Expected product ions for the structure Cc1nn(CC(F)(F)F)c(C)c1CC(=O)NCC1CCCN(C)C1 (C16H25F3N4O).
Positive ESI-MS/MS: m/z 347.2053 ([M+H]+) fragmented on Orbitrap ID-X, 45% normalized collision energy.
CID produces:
44.0493 0.03 "C2H6N+" / 58.0649 0.31 "C3H8N+" / 84.0805 0.03 "C5H10N+" / 98.0961 0.17 "C6H12N+" / 110.0961 0.13 "C7H12N+" / 112.1117 0.75 "C7H14N+" / 129.1384 0.16 "C7H17N2+" / 191.0790 1.00 "C8H10F3N2+" / 219.0743 0.05 "C9H10F3N2O+" / 221.0900 0.11 "C9H12F3N2O+" / 232.1067 0.05 / 347.2060 0.11 "C16H26F3N4O+"
